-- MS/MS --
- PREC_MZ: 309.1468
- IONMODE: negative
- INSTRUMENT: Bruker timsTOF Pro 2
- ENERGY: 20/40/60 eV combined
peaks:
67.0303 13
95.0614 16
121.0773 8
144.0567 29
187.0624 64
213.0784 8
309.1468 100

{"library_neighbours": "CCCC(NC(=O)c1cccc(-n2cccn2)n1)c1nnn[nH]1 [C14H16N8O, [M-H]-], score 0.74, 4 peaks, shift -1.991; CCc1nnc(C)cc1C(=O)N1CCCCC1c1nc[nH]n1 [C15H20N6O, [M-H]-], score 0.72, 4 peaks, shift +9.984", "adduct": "[M-H]-", "candidate_formulas": "C16H18N6O (-0.4 ppm), C13H27O6P (-1.4 ppm), C15H28ClFOS (+2.4 ppm), C11H18F4N6 (+3.8 ppm); 30 CHNOPSFCl formulas within 10 ppm", "formula": "C16H18N6O", "fragments": "187.0624 C9H7N4O-; 144.0567 C8H6N3-; 121.0773 C7H9N2-; 95.0614 C5H7N2-; 67.0303 C3H3N2-", "smiles": "CC(NC(=O)c1ccc(-n2cccn2)nc1)c1c(C)n[nH]c1C", "name": "N-[1-(3,5-dimethyl-1H-pyrazol-4-yl)ethyl]-6-(1H-pyrazol-1-yl)pyridine-3-carboxamide"}
